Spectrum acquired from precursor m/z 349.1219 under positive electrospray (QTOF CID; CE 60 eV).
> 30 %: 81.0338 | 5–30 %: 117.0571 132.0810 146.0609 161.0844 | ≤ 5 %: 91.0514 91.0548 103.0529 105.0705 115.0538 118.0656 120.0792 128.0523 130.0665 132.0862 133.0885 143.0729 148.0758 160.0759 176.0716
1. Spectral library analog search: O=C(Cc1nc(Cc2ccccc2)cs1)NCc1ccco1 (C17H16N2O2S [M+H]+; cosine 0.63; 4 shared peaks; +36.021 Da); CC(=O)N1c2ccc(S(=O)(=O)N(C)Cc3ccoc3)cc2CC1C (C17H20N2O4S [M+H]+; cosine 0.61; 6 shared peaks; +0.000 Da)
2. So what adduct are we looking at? [M+H]+
3. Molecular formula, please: C17H20N2O4S
4. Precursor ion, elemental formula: C17H21N2O4S+
5. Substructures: lactam; sulfonamide; benzene ring; furan
6. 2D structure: CCN(Cc1ccoc1)S(=O)(=O)c1ccc2c(c1)C(C)(C)C(=O)N2
7. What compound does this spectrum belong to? N-ethyl-N-[(furan-3-yl)methyl]-3,3-dimethyl-2-oxo-2,3-dihydro-1H-indole-5-sulfonamide
